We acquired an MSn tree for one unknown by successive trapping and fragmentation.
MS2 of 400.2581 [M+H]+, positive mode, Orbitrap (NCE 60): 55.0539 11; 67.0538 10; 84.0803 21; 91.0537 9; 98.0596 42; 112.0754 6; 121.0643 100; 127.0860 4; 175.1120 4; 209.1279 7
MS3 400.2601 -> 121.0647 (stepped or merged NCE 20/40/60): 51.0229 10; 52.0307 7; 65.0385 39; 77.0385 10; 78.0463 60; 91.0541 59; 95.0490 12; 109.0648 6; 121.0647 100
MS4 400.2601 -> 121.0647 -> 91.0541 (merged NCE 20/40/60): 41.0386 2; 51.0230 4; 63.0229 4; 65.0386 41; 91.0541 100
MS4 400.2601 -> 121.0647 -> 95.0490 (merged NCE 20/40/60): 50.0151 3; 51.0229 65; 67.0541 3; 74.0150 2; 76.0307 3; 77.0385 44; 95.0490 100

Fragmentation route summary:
C23H34N3O3+ -(C15H25N3O2)-> C8H9O+ -(CH2O)-> C7H7+
C23H34N3O3+ -(C15H25N3O2)-> C8H9O+ -(C2H2)-> C6H7O+
1. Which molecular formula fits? C23H33N3O3
2. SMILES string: COc1cccc(CC(NC(=O)C2CCCN(C(=O)N3CCCC3)C2)C2CC2)c1
